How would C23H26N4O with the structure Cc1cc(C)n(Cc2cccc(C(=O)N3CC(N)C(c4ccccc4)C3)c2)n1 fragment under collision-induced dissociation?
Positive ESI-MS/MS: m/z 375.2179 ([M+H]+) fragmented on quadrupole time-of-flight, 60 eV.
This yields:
S, over 30%	91.0548, 119.0499
M, 5 to 30%	89.0391, 185.1075, 146.0607, 109.0767, 117.0578, 170.0840, 144.0807, 143.0739, 115.0547, 132.0812, 130.0658, 105.0706, 103.0546, 169.0762
W, up to 5%	118.0420, 167.0734, 65.0399, 184.0999
CCS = 202.2
